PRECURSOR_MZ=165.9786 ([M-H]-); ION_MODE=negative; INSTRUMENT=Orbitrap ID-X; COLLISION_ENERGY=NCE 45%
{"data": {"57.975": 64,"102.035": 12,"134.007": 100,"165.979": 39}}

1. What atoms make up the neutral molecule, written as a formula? C7H5NS2
2. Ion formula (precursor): C7H4NS2-
3. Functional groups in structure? thiol, benzene ring, thiazole
4. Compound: 2-mercaptobenzothiazole
5. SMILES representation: Sc1nc2ccccc2s1
